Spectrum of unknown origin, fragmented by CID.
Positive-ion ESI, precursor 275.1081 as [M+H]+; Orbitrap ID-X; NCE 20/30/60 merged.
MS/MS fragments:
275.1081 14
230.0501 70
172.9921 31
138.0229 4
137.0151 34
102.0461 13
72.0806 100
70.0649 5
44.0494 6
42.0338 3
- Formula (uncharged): C13H20Cl2N2
- Annotation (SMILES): CN(C)CCN(C)CCc1ccc(Cl)c(Cl)c1
